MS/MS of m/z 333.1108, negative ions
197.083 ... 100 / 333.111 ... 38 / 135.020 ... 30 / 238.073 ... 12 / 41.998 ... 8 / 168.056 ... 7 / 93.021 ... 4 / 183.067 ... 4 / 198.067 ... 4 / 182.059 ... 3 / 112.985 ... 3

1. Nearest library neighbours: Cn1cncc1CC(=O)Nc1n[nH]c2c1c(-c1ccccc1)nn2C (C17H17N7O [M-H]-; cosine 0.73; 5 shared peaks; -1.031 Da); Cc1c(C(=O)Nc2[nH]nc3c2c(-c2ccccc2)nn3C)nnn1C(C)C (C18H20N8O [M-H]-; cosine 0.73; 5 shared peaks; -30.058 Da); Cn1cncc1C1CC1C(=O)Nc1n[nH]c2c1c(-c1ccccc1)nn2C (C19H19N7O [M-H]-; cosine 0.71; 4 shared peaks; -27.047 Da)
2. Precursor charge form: [M-H]-
3. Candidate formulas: C19H17F3O2 (0.0 ppm), C17H14N6O2 (+0.8 ppm), C10H24Cl2N4O4 (+1.8 ppm); 41 CHNOPSFCl formulas within 5 ppm
4. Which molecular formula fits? C17H14N6O2
5. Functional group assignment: amide; benzene ring; pyridine; pyrazole
6. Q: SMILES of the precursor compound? Cn1nc(-c2ccccc2)c2c(NC(=O)c3cncc(O)c3)[nH]nc21
7. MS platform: Orbitrap ID-X
8. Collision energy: NCE 30
